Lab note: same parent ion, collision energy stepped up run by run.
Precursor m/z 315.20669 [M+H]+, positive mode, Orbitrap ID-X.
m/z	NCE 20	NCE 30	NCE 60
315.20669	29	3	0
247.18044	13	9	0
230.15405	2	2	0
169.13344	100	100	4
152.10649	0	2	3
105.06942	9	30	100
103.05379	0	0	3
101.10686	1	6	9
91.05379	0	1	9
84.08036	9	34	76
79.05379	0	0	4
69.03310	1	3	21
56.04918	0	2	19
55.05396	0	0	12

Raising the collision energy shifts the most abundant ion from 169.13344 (C9H17N2O+) to 105.06942 (C8H9+).
{"formula": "C19H26N2O2", "smiles": "CC(CC(=O)N1CCC(NC(=O)C2CC2)CC1)c1ccccc1"}
